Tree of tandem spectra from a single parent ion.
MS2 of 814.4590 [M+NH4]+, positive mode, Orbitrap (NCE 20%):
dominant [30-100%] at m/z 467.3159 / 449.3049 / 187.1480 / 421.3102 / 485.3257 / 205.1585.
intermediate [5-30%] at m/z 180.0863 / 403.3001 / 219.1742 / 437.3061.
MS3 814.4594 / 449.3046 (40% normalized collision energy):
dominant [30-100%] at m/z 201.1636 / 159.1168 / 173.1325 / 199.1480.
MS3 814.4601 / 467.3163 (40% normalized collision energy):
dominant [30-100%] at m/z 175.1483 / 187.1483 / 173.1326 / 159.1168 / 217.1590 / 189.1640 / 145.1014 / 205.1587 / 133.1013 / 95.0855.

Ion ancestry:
C41H68NO15+, minus C11H27NO12 gives C30H41O3+
C41H68NO15+, minus C11H25NO11 gives C30H43O4+
{"formula": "C41H64O15", "class": "Terpene glycosides", "smiles": "CC1(C=O)CCC2(C(=O)OC3OC(CO)C(O)C(O)C3O)CCC3(C)C(=CCC4C5(C)CC(O)C(OC6OCC(O)C(O)C6O)C(C)(CO)C5CCC43C)C2C1"}
